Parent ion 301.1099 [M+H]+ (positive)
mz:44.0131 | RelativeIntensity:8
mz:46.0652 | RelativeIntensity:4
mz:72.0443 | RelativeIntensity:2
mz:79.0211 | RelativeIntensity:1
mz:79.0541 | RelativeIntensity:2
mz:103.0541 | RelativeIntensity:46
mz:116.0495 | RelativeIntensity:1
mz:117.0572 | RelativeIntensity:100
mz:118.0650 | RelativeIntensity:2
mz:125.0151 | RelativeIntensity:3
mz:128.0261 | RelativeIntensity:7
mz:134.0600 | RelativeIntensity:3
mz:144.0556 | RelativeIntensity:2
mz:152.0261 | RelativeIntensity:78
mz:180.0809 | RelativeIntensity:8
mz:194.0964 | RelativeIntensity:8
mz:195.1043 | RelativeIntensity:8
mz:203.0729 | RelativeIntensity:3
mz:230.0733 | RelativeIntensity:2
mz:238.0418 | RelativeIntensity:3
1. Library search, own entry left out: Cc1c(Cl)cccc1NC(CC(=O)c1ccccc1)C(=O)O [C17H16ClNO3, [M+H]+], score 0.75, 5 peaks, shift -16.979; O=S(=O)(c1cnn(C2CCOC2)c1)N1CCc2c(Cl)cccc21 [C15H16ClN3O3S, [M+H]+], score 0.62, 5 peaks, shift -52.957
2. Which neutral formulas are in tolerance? C7H15ClF2N8O (+0.3 ppm), C12H22F2O2S2 (-1.0 ppm), C17H17ClN2O (-1.1 ppm); 18 CHNOPSFCl formulas within 5 ppm
3. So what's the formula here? C17H17ClN2O
4. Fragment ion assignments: 195.1043 C14H13N+, 194.0964 C14H12N+, 180.0809 C13H10N+, 152.0261 C8H7ClN+, 128.0261 C6H7ClN+, 117.0572 C8H7N+, 103.0541 C8H7+, 44.0131 CH2NO+
5. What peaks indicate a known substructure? 125.0151 = chlorobenzyl
6. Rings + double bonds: 10
7. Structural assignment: c1(Cl)ccc2c(c1)C(C)(c1ccccc1)OC(=NCC)N2
8. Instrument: Orbitrap ID-X
9. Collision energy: 60% (normalized)
